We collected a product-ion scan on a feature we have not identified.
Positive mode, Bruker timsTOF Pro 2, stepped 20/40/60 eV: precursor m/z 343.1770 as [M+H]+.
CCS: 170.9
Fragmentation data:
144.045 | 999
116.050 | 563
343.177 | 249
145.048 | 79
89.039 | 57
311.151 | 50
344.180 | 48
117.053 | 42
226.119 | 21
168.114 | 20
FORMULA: C18H22N4O3
SMILES: COCCN1C(=O)NC2CN(C(=O)c3cccc4cc[nH]c34)CCC21
